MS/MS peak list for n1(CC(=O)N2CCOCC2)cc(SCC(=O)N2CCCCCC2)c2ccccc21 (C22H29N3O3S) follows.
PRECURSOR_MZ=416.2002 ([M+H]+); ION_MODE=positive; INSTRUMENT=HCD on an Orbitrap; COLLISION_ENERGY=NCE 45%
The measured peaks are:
[55.054 = 22; 98.096 = 537; 100.075 = 20; 100.112 = 999; 126.091 = 52; 130.068 = 118; 162.037 = 779; 172.079 = 66; 174.037 = 51; 190.032 = 54; 202.032 = 161; 204.047 = 109; 242.104 = 26; 275.085 = 255; 301.137 = 41]
